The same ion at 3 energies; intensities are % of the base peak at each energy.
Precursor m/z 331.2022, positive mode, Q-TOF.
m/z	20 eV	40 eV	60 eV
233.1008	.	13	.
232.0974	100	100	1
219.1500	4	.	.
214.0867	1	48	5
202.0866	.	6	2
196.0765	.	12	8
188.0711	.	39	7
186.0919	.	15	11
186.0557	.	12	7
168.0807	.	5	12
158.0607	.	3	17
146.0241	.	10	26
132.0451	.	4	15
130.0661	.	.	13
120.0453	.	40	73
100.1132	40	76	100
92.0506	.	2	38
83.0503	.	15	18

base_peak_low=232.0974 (C13H14NO3+); base_peak_high=100.1132 (C6H14N+)
ADDUCT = [M+H]+
FRAGMENTS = 232.0974 C13H14NO3+; 214.0867 C13H12NO2+; 196.0765 C13H10NO+; 188.0711 C11H10NO2+; 186.0919 C12H12NO+; 186.0557 C11H8NO2+; 168.0807 C12H10N+; 158.0607 C10H8NO+
FORMULA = C19H26N2O3
NAME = N-[2-(4-methylpiperidine-1-carbonyl)phenyl]oxane-4-carboxamide
SMILES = CC1CCN(C(=O)c2ccccc2NC(=O)C2CCOCC2)CC1
